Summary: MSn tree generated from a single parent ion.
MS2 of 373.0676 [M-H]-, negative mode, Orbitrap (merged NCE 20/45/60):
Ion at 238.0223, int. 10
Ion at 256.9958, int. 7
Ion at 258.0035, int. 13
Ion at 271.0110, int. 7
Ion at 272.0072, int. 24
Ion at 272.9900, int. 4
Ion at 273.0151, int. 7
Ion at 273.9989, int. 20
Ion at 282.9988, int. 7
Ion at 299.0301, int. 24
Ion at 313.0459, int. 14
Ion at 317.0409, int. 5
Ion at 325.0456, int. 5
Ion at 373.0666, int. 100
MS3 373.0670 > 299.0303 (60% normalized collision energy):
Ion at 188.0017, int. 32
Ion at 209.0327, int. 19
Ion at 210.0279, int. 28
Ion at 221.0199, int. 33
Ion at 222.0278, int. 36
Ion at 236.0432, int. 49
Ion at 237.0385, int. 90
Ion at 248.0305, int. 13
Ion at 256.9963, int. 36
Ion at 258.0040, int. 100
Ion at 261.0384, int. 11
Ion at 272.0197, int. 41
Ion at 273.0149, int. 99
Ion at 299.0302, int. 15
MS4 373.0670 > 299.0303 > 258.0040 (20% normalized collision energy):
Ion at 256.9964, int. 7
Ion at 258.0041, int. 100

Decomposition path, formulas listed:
C15H13ClF3N4O2- -(C3H6O2)-> C12H7ClF3N4- -(C2H3N)-> C10H4ClF3N3-
FORMULA	C15H14ClF3N4O2
SMILES	Cc1[nH]c2c(N3CCOC(CO)C3)c(C#N)c(C(F)(F)F)nc2c1Cl
